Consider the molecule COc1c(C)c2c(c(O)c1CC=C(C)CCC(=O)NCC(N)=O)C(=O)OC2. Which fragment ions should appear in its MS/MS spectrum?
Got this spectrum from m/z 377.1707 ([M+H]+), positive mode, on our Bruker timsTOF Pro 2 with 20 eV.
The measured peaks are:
<303.123, 999> [C17H19O5+], <332.150, 300> [C18H22NO5+], <207.066, 153> [C11H11O4+], <360.145, 120> [C19H22NO6+], <275.129, 72> [C16H19O4+], <112.077, 41> [C6H10NO+], <321.135, 29>, <285.113, 21> [C17H17O4+]
Ion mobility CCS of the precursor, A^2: 183.3
